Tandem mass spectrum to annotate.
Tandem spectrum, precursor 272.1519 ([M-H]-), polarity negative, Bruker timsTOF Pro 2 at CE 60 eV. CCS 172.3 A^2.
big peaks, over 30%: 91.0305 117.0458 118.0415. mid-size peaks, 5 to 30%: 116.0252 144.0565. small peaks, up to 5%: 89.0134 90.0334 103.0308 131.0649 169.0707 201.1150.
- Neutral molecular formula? C14H19N5O
- What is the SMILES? CNC(=O)CN1CCC(Nc2ccc(C#N)cn2)CC1
